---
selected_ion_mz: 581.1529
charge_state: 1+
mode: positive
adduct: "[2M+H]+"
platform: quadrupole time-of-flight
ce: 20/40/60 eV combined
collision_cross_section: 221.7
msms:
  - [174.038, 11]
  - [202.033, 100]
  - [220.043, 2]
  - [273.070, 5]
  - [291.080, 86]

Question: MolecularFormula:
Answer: C14H14N2O3S
Question: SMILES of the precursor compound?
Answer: Cc1nc(-c2cccc(C(=O)NCCC(=O)O)c2)cs1
